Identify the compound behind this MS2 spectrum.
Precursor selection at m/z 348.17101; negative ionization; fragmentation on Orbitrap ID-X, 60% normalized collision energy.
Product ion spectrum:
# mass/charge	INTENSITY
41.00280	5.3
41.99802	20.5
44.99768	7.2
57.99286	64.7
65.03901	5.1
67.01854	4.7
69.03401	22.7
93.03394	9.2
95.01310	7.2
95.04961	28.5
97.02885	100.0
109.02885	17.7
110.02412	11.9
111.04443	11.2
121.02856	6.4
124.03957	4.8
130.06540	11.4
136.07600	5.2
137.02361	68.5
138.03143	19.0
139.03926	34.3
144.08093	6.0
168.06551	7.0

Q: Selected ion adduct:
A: [M-H]-
Q: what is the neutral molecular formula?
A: C21H23N3O2
Q: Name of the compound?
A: Panobinostat
Q: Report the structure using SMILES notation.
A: c12ccccc1c(CCNCc1ccc(C=CC(=O)NO)cc1)c(C)[nH]2
